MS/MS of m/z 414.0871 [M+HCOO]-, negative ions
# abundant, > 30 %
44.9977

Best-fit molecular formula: C16H17ClFN3O4. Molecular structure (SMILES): CCc1nnc(C2CC(O)CN2C(=O)COc2ccc(F)c(Cl)c2)o1. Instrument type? Orbitrap ID-X. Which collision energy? NCE 60.
